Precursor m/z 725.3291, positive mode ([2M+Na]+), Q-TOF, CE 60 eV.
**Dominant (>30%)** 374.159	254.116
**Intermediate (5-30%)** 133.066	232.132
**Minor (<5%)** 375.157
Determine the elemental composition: C19H21N5O2. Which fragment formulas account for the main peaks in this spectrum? 374.159 C19H21N5NaO2+, 254.116 C14H17NNaO2+, 133.066 C9H9O+. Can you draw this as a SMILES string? c12cc(CN3CC(OC)CC3c3nnc4cnccn34)ccc1OCC2.
